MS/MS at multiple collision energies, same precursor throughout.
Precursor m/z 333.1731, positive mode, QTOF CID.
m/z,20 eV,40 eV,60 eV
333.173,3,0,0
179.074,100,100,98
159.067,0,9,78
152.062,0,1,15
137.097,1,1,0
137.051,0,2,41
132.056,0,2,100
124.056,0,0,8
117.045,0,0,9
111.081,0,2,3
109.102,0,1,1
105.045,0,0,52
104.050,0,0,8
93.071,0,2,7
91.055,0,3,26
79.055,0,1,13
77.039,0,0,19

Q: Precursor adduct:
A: [M+H]+
Q: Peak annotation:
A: 179.074 C8H8FN4+, 159.067 C8H7N4+
Q: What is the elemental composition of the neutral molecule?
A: C17H21FN4O2
Q: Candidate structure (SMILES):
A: O=C(CCCC1CCOCC1)Nc1cccc(F)c1-c1nc[nH]n1
Q: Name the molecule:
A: N-[3-fluoro-2-(1H-1,2,4-triazol-3-yl)phenyl]-4-(oxan-4-yl)butanamide
